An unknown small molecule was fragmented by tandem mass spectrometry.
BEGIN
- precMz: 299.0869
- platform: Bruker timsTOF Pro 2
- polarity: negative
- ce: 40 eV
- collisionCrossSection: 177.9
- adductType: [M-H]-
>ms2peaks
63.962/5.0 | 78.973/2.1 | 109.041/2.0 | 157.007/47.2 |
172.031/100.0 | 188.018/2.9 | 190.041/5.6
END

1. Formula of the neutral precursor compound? C13H17FN2O3S
2. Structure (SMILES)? CN1CC(NS(=O)(=O)Cc2cccc(F)c2)CCC1=O
